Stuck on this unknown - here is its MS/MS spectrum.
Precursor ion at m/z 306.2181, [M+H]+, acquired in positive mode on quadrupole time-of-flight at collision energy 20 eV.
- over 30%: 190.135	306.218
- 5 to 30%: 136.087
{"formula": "C17H27N3O2", "smiles": "Cc1cc(C)nc(N2CCC(OCC3CCCCO3)CC2)n1", "name": "4,6-dimethyl-2-{4-[(oxan-2-yl)methoxy]piperidin-1-yl}pyrimidine"}
